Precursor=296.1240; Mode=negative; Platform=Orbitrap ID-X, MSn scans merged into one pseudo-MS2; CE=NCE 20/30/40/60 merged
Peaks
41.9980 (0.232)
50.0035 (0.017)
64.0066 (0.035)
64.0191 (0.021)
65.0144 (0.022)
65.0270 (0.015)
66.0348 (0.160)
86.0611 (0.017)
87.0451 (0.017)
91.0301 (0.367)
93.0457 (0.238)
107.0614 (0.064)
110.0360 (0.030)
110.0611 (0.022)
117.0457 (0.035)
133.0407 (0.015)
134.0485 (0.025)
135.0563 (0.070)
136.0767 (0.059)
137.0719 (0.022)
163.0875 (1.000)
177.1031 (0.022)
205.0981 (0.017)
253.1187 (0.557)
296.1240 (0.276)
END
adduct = [M-H]-
formula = C13H19N3O5
smiles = CC(C)C(=O)Nc1ccn(C2CC(O)C(CO)O2)c(=O)n1
